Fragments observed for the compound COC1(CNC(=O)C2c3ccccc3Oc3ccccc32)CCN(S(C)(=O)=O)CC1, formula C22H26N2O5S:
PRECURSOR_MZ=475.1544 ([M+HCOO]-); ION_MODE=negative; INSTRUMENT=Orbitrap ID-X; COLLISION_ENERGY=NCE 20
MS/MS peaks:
strong (>30%): 181.065
medium (5-30%): 429.148 44.998
